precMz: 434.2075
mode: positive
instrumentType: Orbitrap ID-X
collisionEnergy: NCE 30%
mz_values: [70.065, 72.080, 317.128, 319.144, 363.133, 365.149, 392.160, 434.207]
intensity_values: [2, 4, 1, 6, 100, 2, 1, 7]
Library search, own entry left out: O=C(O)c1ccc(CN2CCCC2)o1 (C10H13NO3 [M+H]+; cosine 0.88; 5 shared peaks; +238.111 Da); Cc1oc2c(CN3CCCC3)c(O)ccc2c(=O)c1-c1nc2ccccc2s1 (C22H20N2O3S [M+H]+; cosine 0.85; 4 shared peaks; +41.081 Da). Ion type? [M+H]+. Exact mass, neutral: 433.2002. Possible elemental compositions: C25H27N3O4 (+0.2 ppm), C20H27F4N3O3 (+3.2 ppm), C24H30F2NO2P (+4.6 ppm); 65 CHNOPSFCl formulas within 5 ppm. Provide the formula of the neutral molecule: C25H27N3O4. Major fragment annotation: 363.133 C21H19N2O4+, 319.144 C20H19N2O2+, 72.080 C4H10N+. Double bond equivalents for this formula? 14. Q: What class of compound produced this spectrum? Camptothecins. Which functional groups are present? lactone; alcohol; secondary amine; benzene ring; pyridine. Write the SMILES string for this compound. CCC1(O)C(=O)OCc2c1cc1n(c2=O)Cc2c-1nc1ccccc1c2CCNC(C)C. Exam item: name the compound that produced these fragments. Belotecan.
